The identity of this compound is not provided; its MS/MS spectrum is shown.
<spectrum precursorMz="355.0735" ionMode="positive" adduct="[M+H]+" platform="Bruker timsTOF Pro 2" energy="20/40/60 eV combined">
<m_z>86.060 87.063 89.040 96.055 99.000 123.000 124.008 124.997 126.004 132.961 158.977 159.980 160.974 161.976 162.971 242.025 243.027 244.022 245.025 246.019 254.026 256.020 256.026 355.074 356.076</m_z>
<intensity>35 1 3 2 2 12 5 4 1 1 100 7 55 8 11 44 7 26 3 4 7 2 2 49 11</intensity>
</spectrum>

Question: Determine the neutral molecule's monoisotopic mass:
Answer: 354.0650
Question: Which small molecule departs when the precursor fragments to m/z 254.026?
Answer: C4H7NO2
Question: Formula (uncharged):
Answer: C15H16Cl2N4O2
Question: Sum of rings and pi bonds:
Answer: 9
Question: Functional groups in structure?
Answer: amide, secondary amine, benzene ring, morpholine, pyrazole, aryl chloride
Question: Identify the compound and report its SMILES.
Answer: O=C(Nc1ccnn1Cc1cccc(Cl)c1Cl)C1CNCCO1
